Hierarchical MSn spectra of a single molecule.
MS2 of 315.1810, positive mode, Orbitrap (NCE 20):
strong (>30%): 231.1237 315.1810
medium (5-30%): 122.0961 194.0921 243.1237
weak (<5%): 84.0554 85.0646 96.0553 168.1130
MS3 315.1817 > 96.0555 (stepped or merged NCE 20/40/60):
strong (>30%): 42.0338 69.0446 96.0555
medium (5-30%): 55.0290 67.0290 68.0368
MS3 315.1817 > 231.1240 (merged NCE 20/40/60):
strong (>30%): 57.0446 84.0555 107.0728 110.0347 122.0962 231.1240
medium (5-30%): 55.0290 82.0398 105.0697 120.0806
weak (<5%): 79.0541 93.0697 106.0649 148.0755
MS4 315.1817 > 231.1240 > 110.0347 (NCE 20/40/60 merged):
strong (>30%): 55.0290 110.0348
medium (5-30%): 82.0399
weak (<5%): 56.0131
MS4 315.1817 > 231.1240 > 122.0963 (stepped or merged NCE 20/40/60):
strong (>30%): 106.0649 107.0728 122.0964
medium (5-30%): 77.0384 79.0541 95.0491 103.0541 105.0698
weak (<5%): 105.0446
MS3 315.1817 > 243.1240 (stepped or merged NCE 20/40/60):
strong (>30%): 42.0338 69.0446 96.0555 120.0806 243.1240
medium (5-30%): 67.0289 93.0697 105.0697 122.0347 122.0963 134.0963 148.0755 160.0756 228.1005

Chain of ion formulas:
C17H23N4O2+ -(C13H17NO2)-> C4H6N3+
C17H23N4O2+ -(C5H8O)-> C12H15N4O+ -(C8H11N)-> C4H4N3O+
C17H23N4O2+ -(C5H8O)-> C12H15N4O+ -(C4H3N3O)-> C8H12N+
C17H23N4O2+ -(C4H8O)-> C13H15N4O+
Determine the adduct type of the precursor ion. [M+H]+
Formula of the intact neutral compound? C17H22N4O2
Which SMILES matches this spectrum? Cc1ccc(NC(=O)Nc2cnn(C3CCOCC3)c2)cc1C
